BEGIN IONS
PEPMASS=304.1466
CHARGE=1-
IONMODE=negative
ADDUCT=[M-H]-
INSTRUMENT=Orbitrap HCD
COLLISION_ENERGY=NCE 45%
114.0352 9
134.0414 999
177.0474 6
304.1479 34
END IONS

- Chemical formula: C16H20FN3O2
- Compound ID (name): 5-fluoro-N-(3-morpholin-4-ylpropyl)-1H-indole-2-carboxamide
- Enter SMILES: O=C(NCCCN1CCOCC1)c1cc2cc(F)ccc2[nH]1
